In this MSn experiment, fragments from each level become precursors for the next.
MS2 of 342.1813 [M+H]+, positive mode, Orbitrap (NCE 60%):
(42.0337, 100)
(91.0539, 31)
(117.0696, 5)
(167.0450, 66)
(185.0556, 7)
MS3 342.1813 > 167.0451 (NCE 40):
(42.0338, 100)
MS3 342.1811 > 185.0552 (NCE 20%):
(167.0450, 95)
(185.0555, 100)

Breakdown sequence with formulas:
C19H24N3O3+ -(C12H17N)-> C7H7N2O3+
Question: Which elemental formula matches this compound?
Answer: C19H23N3O3
Question: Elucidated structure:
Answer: COc1ncnc(OC)c1C(=O)N1CCC(Cc2ccccc2)CC1
